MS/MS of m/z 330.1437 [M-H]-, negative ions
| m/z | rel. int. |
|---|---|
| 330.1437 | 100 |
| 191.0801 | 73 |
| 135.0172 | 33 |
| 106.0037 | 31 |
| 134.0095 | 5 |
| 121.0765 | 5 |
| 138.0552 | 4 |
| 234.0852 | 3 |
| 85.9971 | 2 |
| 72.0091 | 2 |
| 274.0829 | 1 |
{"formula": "C15H20F3N3O2", "groups": "amide; alcohol; pyrazole; trifluoromethyl", "smiles": "CC(C)(C)n1ncc(C(=O)NC2C=CC(CO)C2)c1C(F)(F)F", "instrument": "Bruker timsTOF Pro 2", "collision_energy": "stepped 20/40/60 eV", "ccs": "177.1"}
